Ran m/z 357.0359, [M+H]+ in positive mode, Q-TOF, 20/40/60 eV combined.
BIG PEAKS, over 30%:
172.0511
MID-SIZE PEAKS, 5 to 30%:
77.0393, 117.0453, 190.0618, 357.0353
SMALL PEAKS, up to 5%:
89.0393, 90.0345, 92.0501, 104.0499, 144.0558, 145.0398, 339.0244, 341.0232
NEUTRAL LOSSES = H2O (water) to 339.0244
FORMULA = C16H13BrN4O
SMILES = Cc1ccc(NC(=O)c2ncn(-c3ccccc3)n2)c(Br)c1
NAME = N-(2-bromo-4-methylphenyl)-1-phenyl-1H-1,2,4-triazole-3-carboxamide
